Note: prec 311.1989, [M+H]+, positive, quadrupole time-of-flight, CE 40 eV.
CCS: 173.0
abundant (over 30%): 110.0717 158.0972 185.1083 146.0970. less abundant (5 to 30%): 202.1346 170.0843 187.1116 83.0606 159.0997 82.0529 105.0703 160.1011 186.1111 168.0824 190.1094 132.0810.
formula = C17H22N6
smiles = Cc1ccc(C)c(-n2ncc(NC(C)c3cnn(C)n3)c2C)c1
